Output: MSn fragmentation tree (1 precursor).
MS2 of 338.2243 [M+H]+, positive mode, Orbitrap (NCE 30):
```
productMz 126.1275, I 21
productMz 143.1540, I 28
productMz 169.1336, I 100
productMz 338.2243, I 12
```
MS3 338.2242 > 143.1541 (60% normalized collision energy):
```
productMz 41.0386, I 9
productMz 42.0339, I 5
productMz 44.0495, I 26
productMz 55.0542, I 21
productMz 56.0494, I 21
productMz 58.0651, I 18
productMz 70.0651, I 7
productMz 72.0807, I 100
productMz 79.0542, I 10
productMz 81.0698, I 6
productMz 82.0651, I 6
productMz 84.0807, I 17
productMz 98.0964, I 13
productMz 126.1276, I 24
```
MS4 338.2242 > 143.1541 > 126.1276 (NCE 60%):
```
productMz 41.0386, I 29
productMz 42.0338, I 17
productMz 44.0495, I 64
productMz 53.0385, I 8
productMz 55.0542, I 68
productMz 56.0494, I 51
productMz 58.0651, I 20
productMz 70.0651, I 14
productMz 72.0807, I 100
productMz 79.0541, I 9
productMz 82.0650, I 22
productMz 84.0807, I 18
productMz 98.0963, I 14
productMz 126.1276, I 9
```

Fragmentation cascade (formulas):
C18H29FN3O2+ -(C10H10FNO2)-> C8H19N2+ -(H3N)-> C8H16N+
1. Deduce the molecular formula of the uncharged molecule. C18H28FN3O2
2. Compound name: 3-[(1-ethylpiperidin-2-yl)methyl]-1-[2-(4-fluorophenyl)-3-hydroxypropyl]urea
3. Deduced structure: CCN1CCCCC1CNC(=O)NCC(CO)c1ccc(F)cc1
